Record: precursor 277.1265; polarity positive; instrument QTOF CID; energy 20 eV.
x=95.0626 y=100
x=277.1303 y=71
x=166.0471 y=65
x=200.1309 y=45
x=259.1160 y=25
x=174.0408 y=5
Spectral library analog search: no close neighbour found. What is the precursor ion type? [M+H]+. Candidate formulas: C9H12N10O (-1.2 ppm), C11H15F3N4O (-2.1 ppm), C6H18F2N6O2S (+4.4 ppm), C10H20ClF3N2O (-8.7 ppm); 20 CHNOPSFCl formulas within 10 ppm. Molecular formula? C11H15F3N4O. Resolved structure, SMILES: Cn1nccc1CNC(=O)C1CNCC1C(F)(F)F.
